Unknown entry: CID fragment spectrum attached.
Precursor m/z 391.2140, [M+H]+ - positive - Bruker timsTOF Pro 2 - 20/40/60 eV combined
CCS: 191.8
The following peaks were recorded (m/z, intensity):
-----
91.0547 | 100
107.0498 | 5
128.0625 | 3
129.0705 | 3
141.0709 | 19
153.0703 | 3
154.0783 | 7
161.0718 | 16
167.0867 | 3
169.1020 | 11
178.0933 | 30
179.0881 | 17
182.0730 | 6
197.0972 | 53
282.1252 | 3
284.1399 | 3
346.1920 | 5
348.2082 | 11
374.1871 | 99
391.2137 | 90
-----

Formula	C23H26N4O2
Smiles	NC(=O)c1cnn2c1CC(CNCc1cccc(OCc3ccccc3)c1)CC2
